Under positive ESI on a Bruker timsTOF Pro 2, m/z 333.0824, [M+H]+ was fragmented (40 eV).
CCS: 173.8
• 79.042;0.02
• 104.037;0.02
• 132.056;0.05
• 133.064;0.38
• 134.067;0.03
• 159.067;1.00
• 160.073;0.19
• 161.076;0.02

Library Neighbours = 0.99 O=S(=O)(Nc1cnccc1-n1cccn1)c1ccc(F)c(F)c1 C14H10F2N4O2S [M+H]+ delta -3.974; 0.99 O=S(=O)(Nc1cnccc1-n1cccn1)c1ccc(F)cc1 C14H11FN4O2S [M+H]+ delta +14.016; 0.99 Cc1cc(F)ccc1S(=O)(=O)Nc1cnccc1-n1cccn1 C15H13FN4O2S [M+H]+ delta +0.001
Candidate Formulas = C15H13FN4O2S (+2.4 ppm), C7H12ClF3N8O2 (+8.2 ppm), C14H18Cl2F4 (+8.9 ppm), C20H13FN2S (-9.7 ppm); 92 CHNOPSFCl formulas within 10 ppm
Formula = C15H13FN4O2S
Smiles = Cc1ccc(S(=O)(=O)Nc2cnccc2-n2cccn2)cc1F
Name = 3-fluoro-4-methyl-N-[4-(1H-pyrazol-1-yl)pyridin-3-yl]benzene-1-sulfonamide
